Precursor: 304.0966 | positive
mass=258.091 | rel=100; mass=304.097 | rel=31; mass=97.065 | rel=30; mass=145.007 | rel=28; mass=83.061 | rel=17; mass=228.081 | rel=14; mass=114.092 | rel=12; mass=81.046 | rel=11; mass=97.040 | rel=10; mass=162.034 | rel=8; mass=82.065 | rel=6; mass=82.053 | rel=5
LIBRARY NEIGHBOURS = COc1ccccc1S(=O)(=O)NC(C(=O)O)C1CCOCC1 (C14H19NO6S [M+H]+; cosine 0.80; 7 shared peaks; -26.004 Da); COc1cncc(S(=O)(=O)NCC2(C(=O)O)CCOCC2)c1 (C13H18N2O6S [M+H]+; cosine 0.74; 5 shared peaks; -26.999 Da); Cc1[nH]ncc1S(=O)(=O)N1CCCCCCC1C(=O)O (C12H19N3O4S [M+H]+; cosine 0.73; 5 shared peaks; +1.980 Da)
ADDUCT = [M+H]+
NEUTRAL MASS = 303.0889
CANDIDATE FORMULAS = C11H17N3O5S (+1.4 ppm), C11H20ClF2NO2S (+7.2 ppm), C9H16F3N3O3S (+9.5 ppm); 55 CHNOPSFCl formulas within 10 ppm
FORMULA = C11H17N3O5S
NEUTRAL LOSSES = CH2O2 (formic acid (or H2O + CO)) to 258.091
SMILES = Cn1nccc1S(=O)(=O)NC(C(=O)O)C1CCOCC1
NAME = 2-(1-methyl-1H-pyrazole-5-sulfonamido)-2-(oxan-4-yl)acetic acid
INSTRUMENT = Bruker timsTOF Pro 2
COLLISION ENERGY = stepped 20/40/60 eV
CCS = 166.7
